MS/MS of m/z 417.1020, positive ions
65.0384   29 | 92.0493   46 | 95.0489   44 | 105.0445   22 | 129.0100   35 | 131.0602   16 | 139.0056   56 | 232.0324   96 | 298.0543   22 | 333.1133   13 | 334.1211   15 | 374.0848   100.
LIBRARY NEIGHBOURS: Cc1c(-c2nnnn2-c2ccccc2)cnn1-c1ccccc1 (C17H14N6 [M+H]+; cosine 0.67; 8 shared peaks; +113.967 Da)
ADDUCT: [M+H]+
FORMULA: C22H14ClFN6
PRECURSOR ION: C22H15ClFN6+
SMILES: Fc1ccccc1-c1c(-c2nnnn2-c2ccccc2)cnn1-c1cccc(Cl)c1
INSTRUMENT: Orbitrap ID-X
COLLISION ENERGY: NCE 60%
